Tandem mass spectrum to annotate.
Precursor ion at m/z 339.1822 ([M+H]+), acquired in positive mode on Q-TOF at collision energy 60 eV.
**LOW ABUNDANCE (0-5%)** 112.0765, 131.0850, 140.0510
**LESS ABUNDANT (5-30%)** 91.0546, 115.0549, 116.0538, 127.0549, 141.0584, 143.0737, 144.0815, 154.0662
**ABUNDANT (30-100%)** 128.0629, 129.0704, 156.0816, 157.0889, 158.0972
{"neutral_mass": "338.1743", "precursor_ion": "C19H23N4O2+", "fragments": "158.0972 C11H12N+, 157.0889 C11H11N+, 156.0816 C11H10N+, 141.0584 C10H7N+, 127.0549 C10H7+", "formula": "C19H22N4O2", "rdbe": "11", "groups": "tertiary amine; benzene ring; pyridine; morpholine", "smiles": "Cc1ccc2ncc(CN3CC(C)OC(c4nnc(C)o4)C3)cc2c1"}
